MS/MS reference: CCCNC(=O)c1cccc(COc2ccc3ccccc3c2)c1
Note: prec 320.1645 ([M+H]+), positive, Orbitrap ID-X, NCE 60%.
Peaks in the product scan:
• 119.0488 — 1.000 C8H7O+
• 91.0538 — 0.651 C7H7+
• 118.0410 — 0.144 C8H6O+
• 177.1148 — 0.115 C11H15NO+
• 92.0616 — 0.112 C7H8+
• 90.0460 — 0.054 C7H6+
• 134.0598 — 0.033 C8H8NO+
• 135.0676 — 0.031 C8H9NO+
